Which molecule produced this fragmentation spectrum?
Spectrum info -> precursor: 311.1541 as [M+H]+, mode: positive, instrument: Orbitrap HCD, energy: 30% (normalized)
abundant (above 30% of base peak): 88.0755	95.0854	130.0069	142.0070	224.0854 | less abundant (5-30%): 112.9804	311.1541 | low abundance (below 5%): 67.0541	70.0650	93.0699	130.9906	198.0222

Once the [M+H]+ adduct is accounted for, M = 311.1541 - 1.0073 = 310.1468 Da.
15 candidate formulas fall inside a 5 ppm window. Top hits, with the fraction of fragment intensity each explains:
C14H22N4O2S +1.5 ppm, 100%
C13H24ClFN2O3 +2.8 ppm, 100%
C12H24FN2O4P +3.4 ppm, 100%
Fragment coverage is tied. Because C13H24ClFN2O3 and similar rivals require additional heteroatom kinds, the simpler C14H22N4O2S is chosen (+1.5 ppm; RDBE 6).
Proposed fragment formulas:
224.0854 C10H14N3OS+, loss of morpholine (C4H9NO)
142.0070 C4H4N3OS+, loss of C10H19NO
130.0069 C3H4N3OS+, loss of C11H19NO
112.9804 C3HN2OS+, loss of C11H22N2O
95.0854 C7H11+, loss of C7H12N4O2S
88.0755 C4H10NO+, loss of C10H13N3OS
Matched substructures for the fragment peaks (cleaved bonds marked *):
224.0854 *C1(CNC(=O)c2cnsn2)CCCCC1
142.0070 *CNC(=O)c1cnsn1
130.0069 *NC(=O)c1cnsn1
112.9804 *C(=O)c1cnsn1
The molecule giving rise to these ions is O=C(NCC1(N2CCOCC2)CCCCC1)c1cnsn1 (C14H22N4O2S).
